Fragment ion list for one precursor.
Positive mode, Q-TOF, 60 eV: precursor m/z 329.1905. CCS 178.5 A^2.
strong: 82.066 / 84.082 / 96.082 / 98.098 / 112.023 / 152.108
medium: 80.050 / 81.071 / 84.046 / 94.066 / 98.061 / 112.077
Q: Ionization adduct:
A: [M+H]+
Q: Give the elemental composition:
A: C16H28N2O3S
Q: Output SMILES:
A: C=C1CCN(C(=O)C2CCN(S(=O)(=O)CCCC)CC2)CC1
